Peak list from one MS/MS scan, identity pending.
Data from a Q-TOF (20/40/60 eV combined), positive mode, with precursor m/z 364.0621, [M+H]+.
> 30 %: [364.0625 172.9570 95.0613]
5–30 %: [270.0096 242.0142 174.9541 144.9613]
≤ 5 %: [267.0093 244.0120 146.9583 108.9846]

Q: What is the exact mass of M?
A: 363.0541
Q: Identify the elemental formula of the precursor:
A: C17H16Cl2N3O2+
Q: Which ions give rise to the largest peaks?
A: 270.0096 C12H10Cl2NO2+; 242.0142 C11H10Cl2NO+; 172.9570 C7H3Cl2O+; 144.9613 C6H3Cl2+; 95.0613 C5H7N2+
Q: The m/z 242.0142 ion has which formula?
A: C11H10Cl2NO+
Q: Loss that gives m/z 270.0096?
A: C5H6N2
Q: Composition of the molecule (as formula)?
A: C17H15Cl2N3O2
Q: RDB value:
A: 11
Q: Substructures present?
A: amide; benzene ring; pyridine; pyrrolidine; aryl chloride
Q: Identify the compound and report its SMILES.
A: C1CCN(C(=O)c2cc(Cl)ccc2Cl)C1C(=O)Nc1ccncc1
